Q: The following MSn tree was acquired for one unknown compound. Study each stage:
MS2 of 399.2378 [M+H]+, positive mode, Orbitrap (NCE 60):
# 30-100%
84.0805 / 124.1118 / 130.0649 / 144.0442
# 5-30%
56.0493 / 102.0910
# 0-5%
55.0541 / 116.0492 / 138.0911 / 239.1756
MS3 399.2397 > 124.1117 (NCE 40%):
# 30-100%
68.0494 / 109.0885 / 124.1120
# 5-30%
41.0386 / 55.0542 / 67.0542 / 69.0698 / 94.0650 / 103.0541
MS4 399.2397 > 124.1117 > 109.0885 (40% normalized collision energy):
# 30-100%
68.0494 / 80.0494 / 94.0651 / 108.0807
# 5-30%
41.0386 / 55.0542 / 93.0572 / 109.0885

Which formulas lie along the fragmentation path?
C22H31N4O3+ -(C14H17N3O3)-> C8H14N+ -(CH3)-> C7H11N+
formula: C22H30N4O3
smiles: C1CN(C(=O)CCNC(=O)c2cc3ccccc3[nH]2)CCC1N1CCC(C)(O)C1
